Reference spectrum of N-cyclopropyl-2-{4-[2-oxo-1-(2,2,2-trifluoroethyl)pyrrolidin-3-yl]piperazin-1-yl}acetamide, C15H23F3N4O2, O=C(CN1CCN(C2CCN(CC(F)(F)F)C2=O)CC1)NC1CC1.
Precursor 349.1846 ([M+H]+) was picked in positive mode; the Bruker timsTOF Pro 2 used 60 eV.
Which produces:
'221.090' '4' [C9H12F3N2O+]
'207.074' '3' [C8H10F3N2O+]
'164.032' '20' [C6H5F3NO+]
'112.037' '4' [C3H5F3N+]
'98.084' '100' [C5H10N2+]
'97.076' '15' [C5H9N2+]
'83.061' '21' [C4H7N2+]
'82.066' '2' [C5H8N+]
'70.066' '4' [C4H8N+]
CCS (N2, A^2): 179.1
